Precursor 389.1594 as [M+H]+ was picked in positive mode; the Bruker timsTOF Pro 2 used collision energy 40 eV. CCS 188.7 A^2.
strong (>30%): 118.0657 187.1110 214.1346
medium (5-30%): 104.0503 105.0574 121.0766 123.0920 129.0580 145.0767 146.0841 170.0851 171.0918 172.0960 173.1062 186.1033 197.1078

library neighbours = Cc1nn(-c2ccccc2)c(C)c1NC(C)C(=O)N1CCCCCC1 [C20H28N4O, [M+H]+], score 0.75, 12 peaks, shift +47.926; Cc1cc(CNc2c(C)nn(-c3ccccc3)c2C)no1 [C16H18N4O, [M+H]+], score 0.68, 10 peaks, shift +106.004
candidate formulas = C11H22F2N6O7 (+0.8 ppm), C20H19F3N4O (+2.6 ppm), C17H23F3N4OS (-6.0 ppm), C15H22F2N6O2S (+7.3 ppm), C13H27Cl2FN6O2 (-9.1 ppm); 116 CHNOPSFCl formulas within 10 ppm
formula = C20H19F3N4O
groups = amide, benzene ring, pyrazole, aryl fluoride
smiles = C(C)(Nc1c(C)nn(-c2ccccc2)c1C)C(=O)Nc1ccc(F)c(F)c1F
